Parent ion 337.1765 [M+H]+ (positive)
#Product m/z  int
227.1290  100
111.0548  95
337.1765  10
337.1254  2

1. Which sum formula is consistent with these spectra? C18H20N6O
2. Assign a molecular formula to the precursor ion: C18H21N6O+
3. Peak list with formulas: 227.1290 C13H15N4+; 111.0548 C5H7N2O+
4. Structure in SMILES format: Cc1ccnc(OCC23CCCC2CN(c2nccc(C#N)n2)C3)n1
5. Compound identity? 2-(3a-{[(4-methylpyrimidin-2-yl)oxy]methyl}-octahydrocyclopenta[c]pyrrol-2-yl)pyrimidine-4-carbonitrile
6. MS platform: Orbitrap ID-X
7. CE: NCE 15
